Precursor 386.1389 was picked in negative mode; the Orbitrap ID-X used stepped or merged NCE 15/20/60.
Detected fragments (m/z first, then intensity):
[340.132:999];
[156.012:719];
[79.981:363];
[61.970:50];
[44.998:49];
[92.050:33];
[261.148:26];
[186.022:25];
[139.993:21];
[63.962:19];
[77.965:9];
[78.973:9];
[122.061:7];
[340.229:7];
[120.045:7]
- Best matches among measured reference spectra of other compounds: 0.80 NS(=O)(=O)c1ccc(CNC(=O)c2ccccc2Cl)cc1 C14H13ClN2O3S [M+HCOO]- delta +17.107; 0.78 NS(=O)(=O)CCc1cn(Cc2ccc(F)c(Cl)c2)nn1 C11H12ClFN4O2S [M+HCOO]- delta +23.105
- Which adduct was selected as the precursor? [M+HCOO]-
- Candidate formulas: C15H23N3O4S (-0.7 ppm), C23H19NO2 (-2.6 ppm), C15H21ClFN5O (-3.4 ppm), C21H18F3N (+4.6 ppm); 27 CHNOPSFCl formulas within 5 ppm
- what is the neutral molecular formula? C15H23N3O4S
- Label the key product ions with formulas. 340.132 C15H22N3O4S-, 156.012 C6H6NO2S-, 92.050 C6H6N-, 79.981 H2NO2S-, 61.970 NOS-
- Can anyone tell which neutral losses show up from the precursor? CH2O2 (formic acid from the adduct) to 340.132
- Rings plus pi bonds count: 6
- List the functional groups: amide; methoxy; tertiary amine; sulfonamide; benzene ring; pyrrolidine
- 2D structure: CCN1CCCC1CNC(=O)c1cc(S(N)(=O)=O)ccc1OC
- Structure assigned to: Levosulpiride
